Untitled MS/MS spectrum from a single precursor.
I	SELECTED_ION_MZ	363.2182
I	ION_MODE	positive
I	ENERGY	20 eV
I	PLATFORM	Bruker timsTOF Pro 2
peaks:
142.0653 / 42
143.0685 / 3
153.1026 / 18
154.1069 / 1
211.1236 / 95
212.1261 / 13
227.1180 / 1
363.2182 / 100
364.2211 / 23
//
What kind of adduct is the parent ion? [M+H]+. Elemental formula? C22H26N4O. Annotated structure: CN(C)Cc1cc(OC2CCN(Cc3cccc4cnccc34)C2)ccn1.
